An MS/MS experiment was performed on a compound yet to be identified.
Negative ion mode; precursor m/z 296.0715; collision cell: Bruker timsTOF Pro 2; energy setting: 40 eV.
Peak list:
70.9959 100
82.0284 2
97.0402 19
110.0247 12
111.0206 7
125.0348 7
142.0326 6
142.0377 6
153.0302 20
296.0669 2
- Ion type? [M-H]-
- Determine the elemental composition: C12H15N3O4S
- Structure, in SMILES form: COCc1nc(C)c(C(=O)NC2CCC(=O)NC2=O)s1
- What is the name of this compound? N-(2,6-dioxopiperidin-3-yl)-2-(methoxymethyl)-4-methyl-1,3-thiazole-5-carboxamide
